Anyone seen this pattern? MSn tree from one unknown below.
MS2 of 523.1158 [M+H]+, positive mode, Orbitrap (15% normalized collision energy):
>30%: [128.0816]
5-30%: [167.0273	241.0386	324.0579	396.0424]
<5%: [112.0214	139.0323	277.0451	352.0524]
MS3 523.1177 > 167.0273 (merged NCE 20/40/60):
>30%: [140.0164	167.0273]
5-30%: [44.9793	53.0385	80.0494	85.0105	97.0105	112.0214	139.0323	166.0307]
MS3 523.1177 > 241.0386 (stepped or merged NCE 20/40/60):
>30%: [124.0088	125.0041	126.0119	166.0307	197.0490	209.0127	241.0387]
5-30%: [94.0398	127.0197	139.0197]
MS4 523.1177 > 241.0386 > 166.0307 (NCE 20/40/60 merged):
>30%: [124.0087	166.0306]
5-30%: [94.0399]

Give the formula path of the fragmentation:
C19H23N8O6S2+ -(C12H16N6O5S)-> C7H7N2OS+
C19H23N8O6S2+ -(C11H14N4O3S)-> C8H9N4O3S+ -(C2H3O3)-> C6H6N4S+
- Formula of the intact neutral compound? C19H22N8O6S2
- Identify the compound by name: cefoselisum
- Structure, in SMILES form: CON=C(C(=O)NC1C(=O)N2C(C(=O)O)=C(Cn3ccc(=N)n3CCO)CSC12)c1csc(N)n1
